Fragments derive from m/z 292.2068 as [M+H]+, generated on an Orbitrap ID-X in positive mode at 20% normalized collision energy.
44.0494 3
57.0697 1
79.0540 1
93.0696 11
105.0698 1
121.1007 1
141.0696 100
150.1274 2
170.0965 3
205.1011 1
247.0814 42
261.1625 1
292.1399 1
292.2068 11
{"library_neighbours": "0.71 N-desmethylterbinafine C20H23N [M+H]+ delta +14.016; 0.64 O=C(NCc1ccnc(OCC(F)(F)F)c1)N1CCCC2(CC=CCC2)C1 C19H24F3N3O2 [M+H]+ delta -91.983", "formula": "C21H25N", "precursor_ion": "C21H26N+", "class": "Benzenoids > Naphthalenes", "smiles": "c12ccccc1cccc2CN(C)CC=CC#CC(C)(C)C", "name": "terbinafine"}
